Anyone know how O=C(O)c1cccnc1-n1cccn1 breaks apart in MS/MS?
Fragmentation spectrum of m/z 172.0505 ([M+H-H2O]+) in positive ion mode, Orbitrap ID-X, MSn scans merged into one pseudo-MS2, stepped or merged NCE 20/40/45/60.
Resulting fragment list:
Dominant [over 30%]: 172.0506 [C9H6N3O+] | Intermediate [5 to 30%]: 63.0229 [C5H3+] 64.0182 89.0386 90.0338 [C6H4N+] 96.0443 [C5H6NO+] 117.0447
